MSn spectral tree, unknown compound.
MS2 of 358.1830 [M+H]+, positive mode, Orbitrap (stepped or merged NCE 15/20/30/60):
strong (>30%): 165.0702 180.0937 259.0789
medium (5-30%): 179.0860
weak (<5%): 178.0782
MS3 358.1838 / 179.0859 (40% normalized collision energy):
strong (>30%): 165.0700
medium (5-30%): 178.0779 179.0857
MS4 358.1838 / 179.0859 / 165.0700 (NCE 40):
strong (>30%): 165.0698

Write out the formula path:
C21H28NO2S+, minus C7H17NO2S gives C14H11+, minus CH2 gives C13H9+
Give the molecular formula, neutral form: C21H27NO2S. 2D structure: Cc1ccc(C(NC2CCCCC2)c2cccc(S(C)(=O)=O)c2)cc1.
